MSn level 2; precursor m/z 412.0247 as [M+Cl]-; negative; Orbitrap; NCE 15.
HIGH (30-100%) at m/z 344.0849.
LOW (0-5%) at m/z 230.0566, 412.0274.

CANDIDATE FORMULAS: C18H16FNO3S2 (-0.7 ppm), C21H15NO2S2 (+2.3 ppm), C11H13F2N7O2S2 (+3.4 ppm), C20H12ClN3O3 (-3.8 ppm); 76 CHNOPSFCl formulas within 5 ppm
FORMULA: C18H16FNO3S2
SMILES: O=C(COc1ccccc1F)NCC(O)c1ccc(-c2cccs2)s1
